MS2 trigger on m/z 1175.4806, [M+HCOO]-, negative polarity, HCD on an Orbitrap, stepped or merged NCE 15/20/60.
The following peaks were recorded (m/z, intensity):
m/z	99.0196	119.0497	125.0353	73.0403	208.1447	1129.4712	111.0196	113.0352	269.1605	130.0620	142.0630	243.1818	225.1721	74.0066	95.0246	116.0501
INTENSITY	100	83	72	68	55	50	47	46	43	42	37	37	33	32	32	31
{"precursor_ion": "C58H71N12O11S2-", "formula": "C57H70N12O9S2", "smiles": "c1(O)ccc(CC2NC(=O)C(NC(=O)C(N)Cc3ccccc3)CSSCC(C(=O)NC(Cc3c[nH]c4ccccc34)C(N)=O)NC(=O)C(C(C)C)NC(=O)C(CCCCN)NC(=O)C(Cc3c[nH]c4ccccc34)NC2=O)cc1", "name": "Vapreotide"}
